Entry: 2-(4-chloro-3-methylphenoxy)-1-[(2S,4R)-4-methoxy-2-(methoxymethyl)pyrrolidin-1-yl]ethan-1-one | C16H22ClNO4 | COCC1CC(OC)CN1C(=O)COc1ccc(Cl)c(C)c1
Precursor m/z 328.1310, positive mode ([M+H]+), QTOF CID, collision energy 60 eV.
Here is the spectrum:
s > 30 %: [125.0157 [C7H6Cl+]]
m 5–30 %: [82.0658 [C5H8N+], 89.0392 [C7H5+], 80.0497 [C5H6N+], 110.0599 [C6H8NO+], 91.0546 [C7H7+], 84.0453 [C4H6NO+], 98.9993 [C5H4Cl+]]
CCS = 251.4
